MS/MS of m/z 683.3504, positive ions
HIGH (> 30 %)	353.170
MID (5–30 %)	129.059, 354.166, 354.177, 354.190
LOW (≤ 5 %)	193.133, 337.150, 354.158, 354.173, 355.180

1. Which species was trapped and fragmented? [2M+Na]+
2. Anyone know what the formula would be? C16H22N6O2
3. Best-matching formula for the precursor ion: C32H44N12NaO4+
4. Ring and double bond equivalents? 9
5. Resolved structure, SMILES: c1(CN2CCCC(c3cc(C(N)=O)[nH]n3)C2)nnc(C2CCC2)o1
6. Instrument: Bruker timsTOF Pro 2
7. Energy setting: 40 eV
8. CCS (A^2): 259.2
